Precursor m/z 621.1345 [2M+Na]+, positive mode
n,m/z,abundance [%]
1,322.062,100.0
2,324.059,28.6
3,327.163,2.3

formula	C14H15ClFNO3
precursor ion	C28H30Cl2F2N2NaO6+
instrument	Bruker timsTOF Pro 2
collision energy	stepped 20/40/60 eV
ccs	234.9
